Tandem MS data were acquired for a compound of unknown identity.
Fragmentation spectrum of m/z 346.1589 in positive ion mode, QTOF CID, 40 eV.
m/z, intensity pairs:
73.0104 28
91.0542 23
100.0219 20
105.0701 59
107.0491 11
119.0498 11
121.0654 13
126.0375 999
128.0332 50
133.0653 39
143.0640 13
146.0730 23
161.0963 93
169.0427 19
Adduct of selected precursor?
[M+H]+
Which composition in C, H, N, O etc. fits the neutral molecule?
C18H23N3O2S
Putative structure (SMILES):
COc1ccccc1C1(CNC(=O)NC(C)c2nc(C)cs2)CC1
